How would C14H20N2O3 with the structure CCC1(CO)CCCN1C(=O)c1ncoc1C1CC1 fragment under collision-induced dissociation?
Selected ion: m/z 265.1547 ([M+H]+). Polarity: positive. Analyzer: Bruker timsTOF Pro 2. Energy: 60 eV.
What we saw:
big peaks (> 30 %): 80.051 [C5H6N+] / 108.045 [C6H6NO+] | mid-size peaks (5–30 %): 69.035 [C4H5O+] / 77.040 [C6H5+] / 78.035 [C5H4N+] / 81.034 [C5H5O+] / 93.071 [C7H9+] / 94.029 [C5H4NO+] / 112.112 [C7H14N+] / 136.040 [C7H6NO2+] | small peaks (≤ 5 %): 79.055 [C6H7+] / 82.067 [C5H8N+] / 91.055 [C7H7+] / 95.087 [C7H11+] / 96.009 [C4H2NO2+] / 96.082 [C6H10N+] / 105.034 [C7H5O+] / 123.046 [C7H7O2+] / 149.060
